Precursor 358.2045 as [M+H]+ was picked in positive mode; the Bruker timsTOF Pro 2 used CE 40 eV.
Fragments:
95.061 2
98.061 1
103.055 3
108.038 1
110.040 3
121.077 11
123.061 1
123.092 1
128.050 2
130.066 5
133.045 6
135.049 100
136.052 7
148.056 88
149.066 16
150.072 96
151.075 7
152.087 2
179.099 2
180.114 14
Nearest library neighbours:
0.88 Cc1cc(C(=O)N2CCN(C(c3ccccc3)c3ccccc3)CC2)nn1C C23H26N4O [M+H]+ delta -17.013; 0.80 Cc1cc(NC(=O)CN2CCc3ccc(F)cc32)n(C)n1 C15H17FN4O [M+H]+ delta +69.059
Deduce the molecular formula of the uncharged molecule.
C19H24FN5O
What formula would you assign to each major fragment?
180.114 C9H14N3O+; 150.072 C9H9FN+; 149.066 C9H8FN+; 148.056 C9H7FN+; 135.049 C8H6FN+; 133.045 C9H6F+
Proposed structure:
c1ncc(F)cc1C(NCC1CC(=O)N(C)C1c1cnn(C)c1)C1CC1
